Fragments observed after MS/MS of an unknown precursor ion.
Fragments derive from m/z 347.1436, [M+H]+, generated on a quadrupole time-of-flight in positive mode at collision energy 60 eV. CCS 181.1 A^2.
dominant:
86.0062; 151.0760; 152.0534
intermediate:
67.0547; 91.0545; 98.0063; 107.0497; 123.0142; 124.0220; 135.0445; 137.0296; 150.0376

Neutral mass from [M+H]+: 347.1436 - 1.0073 = 346.1363 Da.
77 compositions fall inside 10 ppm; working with C18H22N2O3S (+3.5 ppm; RDBE 9).
Main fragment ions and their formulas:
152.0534 C8H10NS+, loss of C10H13NO3
151.0760 C9H11O2+, loss of C9H12N2OS
124.0220 C6H6NS+, loss of C12H17NO3
107.0497 C7H7O+, loss of C11H16N2O2S; hydroxybenzyl
98.0063 C4H4NS+, loss of C14H19NO3
86.0062 C3H4NS+, loss of C15H19NO3
67.0547 C5H7+, loss of C13H16N2O3S
Matched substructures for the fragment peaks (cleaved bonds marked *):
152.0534 *C1(c2nccs2)CCCC1
151.0760 *Cc1ccc(OC)c(OC)c1
86.0062 *c1nccs1
67.0547 *C1(*)CCCC1
Hence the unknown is COc1ccc(CC(=O)NC2(c3nccs3)CCCC2)cc1OC, corresponding to C18H22N2O3S.
